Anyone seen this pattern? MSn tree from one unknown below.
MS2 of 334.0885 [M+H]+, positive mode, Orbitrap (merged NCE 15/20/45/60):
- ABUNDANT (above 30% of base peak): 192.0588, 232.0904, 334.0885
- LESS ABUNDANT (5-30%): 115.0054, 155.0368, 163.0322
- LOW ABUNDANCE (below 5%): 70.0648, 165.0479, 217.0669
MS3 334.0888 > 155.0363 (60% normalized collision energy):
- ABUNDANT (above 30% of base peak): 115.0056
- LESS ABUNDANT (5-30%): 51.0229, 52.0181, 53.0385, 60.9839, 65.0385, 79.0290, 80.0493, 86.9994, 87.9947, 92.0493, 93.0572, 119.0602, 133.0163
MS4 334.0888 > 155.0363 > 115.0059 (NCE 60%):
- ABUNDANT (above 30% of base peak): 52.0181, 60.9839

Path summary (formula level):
C15H17ClN5S+ -(C8H9N3S)-> C7H8ClN2+ -(C3H4)-> C4H4ClN2+
Q: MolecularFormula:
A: C15H16ClN5S
Q: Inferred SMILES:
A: Cc1sc2ncnc(N3CC(Cn4cc(Cl)cn4)C3)c2c1C
